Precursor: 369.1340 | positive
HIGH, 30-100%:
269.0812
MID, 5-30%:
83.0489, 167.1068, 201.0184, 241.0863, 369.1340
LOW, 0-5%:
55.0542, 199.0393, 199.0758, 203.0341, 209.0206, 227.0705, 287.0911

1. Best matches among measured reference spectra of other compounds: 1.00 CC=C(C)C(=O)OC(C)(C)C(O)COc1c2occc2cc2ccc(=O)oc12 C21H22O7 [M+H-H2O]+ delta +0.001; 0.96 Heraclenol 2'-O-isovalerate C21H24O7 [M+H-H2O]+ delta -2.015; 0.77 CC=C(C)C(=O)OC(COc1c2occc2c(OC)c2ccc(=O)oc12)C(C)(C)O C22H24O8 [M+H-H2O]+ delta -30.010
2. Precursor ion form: [M+H-H2O]+
3. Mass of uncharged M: 386.1366
4. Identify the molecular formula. C21H22O7
5. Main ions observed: 269.0812 C16H13O4+, 241.0863 C15H13O3+, 201.0184 C11H5O4+, 167.1068 C10H15O2+, 83.0489 C5H7O+
6. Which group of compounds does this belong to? Coumarins and derivatives / Furanocoumarins
7. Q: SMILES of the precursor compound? C(C)(=CC)C(=O)OC(COc1c2occc2cc2ccc(=O)oc12)C(C)(C)O
8. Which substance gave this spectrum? Tomasin
9. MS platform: Orbitrap ID-X
10. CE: NCE 15%
